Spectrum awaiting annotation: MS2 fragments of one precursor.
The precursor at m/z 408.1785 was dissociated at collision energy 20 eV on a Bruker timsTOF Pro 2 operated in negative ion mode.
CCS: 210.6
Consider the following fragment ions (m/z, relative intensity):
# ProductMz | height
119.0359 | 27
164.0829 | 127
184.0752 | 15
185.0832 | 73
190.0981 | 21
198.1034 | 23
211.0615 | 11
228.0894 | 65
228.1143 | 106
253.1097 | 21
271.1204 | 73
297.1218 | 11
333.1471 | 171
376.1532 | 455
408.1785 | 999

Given [M-H]-, one obtains M = 408.1785 + 1.0073 = 409.1858 Da.
Candidate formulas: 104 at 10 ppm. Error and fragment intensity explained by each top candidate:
C20H31N3O2S2 0.0 ppm, 100%
C20H23N7O3 -1.1 ppm, 100%
C17H32NO8P -1.9 ppm, 100%
C19H27N3O7 +2.1 ppm, 100%
C17H24FN7O4 -3.9 ppm, 100%
Coverage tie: C20H23N7O3 and C19H27N3O7. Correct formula C20H23N7O3, mass error -1.1 ppm, RDBE 13.
Sub-formulas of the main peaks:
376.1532 C19H18N7O2-, loss of methanol (CH4O)
228.1143 C13H14N3O-, loss of C7H8N4O2
228.0894 C11H10N5O-, loss of C9H12N2O2
185.0832 C10H9N4-, loss of C10H13N3O3
164.0829 C8H10N3O-, loss of C12H12N4O2
Note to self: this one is COC1(c2nc(-c3cnccn3)no2)CCN(C(=O)c2[nH]nc3c2CCCC3)CC1, C20H23N7O3.
